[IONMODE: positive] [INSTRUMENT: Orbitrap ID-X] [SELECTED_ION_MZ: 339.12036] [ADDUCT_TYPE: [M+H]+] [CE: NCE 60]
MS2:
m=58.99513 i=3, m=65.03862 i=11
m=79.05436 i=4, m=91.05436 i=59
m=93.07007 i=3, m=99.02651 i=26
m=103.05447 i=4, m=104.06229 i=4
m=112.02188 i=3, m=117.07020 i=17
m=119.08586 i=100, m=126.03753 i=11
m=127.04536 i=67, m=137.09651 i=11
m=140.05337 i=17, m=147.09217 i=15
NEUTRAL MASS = 338.1123
PRECURSOR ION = C16H23N2O2S2+
FORMULA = C16H22N2O2S2
RDBE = 7
SMILES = Cc1nc(C)c(CCNS(=O)(=O)c2cc(C)c(C)cc2C)s1
